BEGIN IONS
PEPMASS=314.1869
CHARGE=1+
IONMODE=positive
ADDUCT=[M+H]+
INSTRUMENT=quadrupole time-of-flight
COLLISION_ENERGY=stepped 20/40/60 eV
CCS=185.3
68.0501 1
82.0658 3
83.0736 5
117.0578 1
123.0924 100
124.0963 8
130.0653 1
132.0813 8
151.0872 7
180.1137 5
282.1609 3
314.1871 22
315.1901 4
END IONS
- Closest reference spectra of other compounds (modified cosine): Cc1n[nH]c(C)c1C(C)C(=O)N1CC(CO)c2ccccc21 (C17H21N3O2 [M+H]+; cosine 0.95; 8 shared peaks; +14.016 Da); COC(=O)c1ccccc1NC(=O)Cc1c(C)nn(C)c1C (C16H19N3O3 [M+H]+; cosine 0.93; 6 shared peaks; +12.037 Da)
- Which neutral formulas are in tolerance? C12H29Cl2N5 (-1.2 ppm), C9H25FN7O2P (+1.6 ppm), C18H23N3O2 (+1.9 ppm), C16H28NO3P (-3.4 ppm); 26 CHNOPSFCl formulas within 10 ppm
- Provide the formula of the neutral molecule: C18H23N3O2
- Key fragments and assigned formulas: 151.0872 C8H11N2O+, 132.0813 C9H10N+, 123.0924 C7H11N2+
- Identify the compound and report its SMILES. COC1(c2ccccc2)CN(C(=O)C(C)c2c(C)n[nH]c2C)C1
- Name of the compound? 2-(3,5-dimethyl-1H-pyrazol-4-yl)-1-(3-methoxy-3-phenylazetidin-1-yl)propan-1-one
